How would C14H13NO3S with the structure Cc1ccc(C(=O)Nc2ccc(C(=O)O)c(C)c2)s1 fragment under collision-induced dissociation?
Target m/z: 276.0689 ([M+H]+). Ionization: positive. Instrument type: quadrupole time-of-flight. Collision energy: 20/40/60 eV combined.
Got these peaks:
major (30-100%): 125.006
moderate (5-30%): 276.069; 97.011; 99.027; 127.003
minor (0-5%): 232.079; 134.060; 178.050
Collision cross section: 165.1
